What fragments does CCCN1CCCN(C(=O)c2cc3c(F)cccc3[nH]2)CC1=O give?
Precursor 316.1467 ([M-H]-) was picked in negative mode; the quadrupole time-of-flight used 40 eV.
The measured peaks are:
-----
133.0334 = 0.50
134.0411 = 0.54
159.0354 = 0.02
161.0286 = 0.47
174.0709 = 0.02
188.0369 = 0.04
188.0413 = 0.03
189.0469 = 0.12
216.0341 = 1.00
219.0933 = 0.10
231.0927 = 0.03
316.1446 = 0.03
-----
CCS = 177.1
